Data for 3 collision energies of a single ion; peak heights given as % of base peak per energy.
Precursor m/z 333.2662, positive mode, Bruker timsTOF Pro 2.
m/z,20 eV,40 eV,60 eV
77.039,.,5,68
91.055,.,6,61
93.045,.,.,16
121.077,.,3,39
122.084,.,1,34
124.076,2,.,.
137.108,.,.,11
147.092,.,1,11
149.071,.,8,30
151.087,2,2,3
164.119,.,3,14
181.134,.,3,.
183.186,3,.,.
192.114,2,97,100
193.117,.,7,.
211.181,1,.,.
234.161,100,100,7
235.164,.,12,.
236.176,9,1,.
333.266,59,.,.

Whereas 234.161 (C13H20N3O+) is the most intense fragment under gentle conditions, 192.114 (C10H14N3O+) prevails under harsh ones.
Adduct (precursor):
[M+H]+
Note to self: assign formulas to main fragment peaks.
234.161 C13H20N3O+, 192.114 C10H14N3O+, 164.119 C9H14N3+, 149.071 C8H9N2O+, 147.092 C9H11N2+, 137.108 C8H13N2+, 122.084 C7H10N2+, 121.077 C7H9N2+
Write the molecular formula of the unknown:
C19H32N4O
SMILES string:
CCCN(CCN1CCCCCC1)C(=O)c1cc(CC)nnc1C
Assigned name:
N-[2-(azepan-1-yl)ethyl]-6-ethyl-3-methyl-N-propylpyridazine-4-carboxamide
